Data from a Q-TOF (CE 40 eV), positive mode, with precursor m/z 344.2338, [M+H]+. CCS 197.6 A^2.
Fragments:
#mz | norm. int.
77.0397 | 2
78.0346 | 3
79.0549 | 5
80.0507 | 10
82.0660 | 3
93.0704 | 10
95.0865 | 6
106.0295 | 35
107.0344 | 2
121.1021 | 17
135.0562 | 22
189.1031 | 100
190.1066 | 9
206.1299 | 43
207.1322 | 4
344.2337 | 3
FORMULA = C20H29N3O2
GROUPS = amide, pyridine, piperidine
SMILES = C(=O)(c1ccncc1)N1CCC(NC(=O)CCC2CCCCC2)CC1
